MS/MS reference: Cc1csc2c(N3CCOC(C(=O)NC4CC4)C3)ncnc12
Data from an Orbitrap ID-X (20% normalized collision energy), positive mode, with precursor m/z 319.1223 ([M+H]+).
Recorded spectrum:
319.1223	100	C15H19N4O2S+
162.9732	9
180.9838	8
234.0695	2	C11H12N3OS+
